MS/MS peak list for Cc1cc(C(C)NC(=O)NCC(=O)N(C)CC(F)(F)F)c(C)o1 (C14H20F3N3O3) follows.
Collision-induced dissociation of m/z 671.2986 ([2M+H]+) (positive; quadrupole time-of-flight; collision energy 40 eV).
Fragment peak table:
large [> 30 %] | 123.0811	171.0747
medium [5–30 %] | 114.0519	172.0711	197.0534
CCS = 246.4
